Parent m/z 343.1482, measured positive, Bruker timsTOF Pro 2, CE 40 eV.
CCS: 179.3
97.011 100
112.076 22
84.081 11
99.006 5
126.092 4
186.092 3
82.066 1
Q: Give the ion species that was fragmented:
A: [M+H]+
Q: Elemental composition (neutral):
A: C19H22N2O2S
Q: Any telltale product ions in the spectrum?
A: 84.081 = tetrahydropyridinium (piperidine type)
Q: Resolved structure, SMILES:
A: CC(=O)N1CCC(C(=O)N(Cc2ccsc2)c2ccccc2)CC1
